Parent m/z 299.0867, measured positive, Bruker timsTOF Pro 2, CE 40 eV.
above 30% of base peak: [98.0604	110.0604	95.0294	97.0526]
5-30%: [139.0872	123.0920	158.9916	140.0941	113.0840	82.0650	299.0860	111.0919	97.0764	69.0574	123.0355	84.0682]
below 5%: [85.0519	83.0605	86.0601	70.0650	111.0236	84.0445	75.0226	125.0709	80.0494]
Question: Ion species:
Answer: [M+H]+
Question: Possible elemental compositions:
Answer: C13H15FN2O3S (+2.3 ppm), C21H14S (-7.4 ppm), C13H12F2N2O4 (+9.8 ppm); 51 CHNOPSFCl formulas within 10 ppm
Question: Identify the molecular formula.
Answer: C13H15FN2O3S
Question: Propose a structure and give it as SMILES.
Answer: O=C1CCC2CN(S(=O)(=O)c3ccccc3F)CCN12
